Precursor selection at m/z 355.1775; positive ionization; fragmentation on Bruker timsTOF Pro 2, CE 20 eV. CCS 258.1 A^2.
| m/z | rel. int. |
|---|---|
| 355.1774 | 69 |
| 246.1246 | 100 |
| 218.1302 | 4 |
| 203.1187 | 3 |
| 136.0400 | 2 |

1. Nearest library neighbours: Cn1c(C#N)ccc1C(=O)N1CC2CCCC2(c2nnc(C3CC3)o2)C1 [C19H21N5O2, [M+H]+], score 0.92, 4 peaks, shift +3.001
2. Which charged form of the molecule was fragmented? [M+H]+
3. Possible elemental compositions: C19H22N4O3 (+2.9 ppm), C15H28ClFN2O4 (-5.5 ppm), C14H22F4N4O2 (+6.6 ppm), C13H27ClN4O5 (+9.1 ppm); 52 CHNOPSFCl formulas within 10 ppm
4. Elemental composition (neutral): C19H22N4O3
5. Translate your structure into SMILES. c1(C2CC2)nnc(C23CCCC2CN(C(=O)c2ocnc2C2CC2)C3)o1
